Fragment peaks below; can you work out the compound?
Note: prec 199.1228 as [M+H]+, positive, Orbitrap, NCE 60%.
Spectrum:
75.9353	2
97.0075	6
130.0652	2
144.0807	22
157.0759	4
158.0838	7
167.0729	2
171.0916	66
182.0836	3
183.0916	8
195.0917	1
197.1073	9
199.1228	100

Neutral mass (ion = [M+H]+): 199.1228 - 1.0073 = 198.1155 Da.
Searching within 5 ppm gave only C13H14N2 (-0.9 ppm, RDBE 8), so the assignment is unambiguous.
How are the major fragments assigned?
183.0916 C12H11N2+, loss of CH4
171.0916 C11H11N2+, loss of ethylene (C2H4)
158.0838 C10H10N2+, loss of C3H5
157.0759 C10H9N2+, loss of C3H6
Here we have Tacrine, C13H14N2, whose SMILES is Nc1c2c(nc3ccccc13)CCCC2.
